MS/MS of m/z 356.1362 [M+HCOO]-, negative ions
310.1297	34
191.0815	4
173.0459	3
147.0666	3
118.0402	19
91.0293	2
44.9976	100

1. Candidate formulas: C16H17N5O2 (-0.7 ppm), C16H25NOS2 (+0.8 ppm), C15H21NO6 (+3.6 ppm); 14 CHNOPSFCl formulas within 5 ppm
2. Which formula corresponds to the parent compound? C16H17N5O2
3. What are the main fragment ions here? 310.1297 C16H16N5O2-
4. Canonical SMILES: COc1ccc(CNC(=O)NCc2nnc3ccccn23)cc1
5. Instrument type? Orbitrap ID-X
6. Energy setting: merged NCE 15/20/60
